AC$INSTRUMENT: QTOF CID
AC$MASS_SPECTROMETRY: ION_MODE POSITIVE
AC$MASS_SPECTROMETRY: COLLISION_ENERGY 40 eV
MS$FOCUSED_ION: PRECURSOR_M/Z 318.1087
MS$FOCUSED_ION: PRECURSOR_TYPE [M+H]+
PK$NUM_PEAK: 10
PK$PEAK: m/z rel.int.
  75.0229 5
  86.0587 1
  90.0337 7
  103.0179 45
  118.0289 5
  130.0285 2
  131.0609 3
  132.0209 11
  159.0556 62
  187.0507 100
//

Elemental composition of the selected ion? C15H16N3O5+
Deduce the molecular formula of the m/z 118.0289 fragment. C7H4NO+
What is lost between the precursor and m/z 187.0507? C5H9NO3
So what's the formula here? C15H15N3O5
Ring/double-bond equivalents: 10
Substructures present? carboxylic acid, amide, benzene ring, morpholine
Connectivity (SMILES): Cc1noc(-c2ccc(C(=O)N3CCOC(C(=O)O)C3)cc2)n1
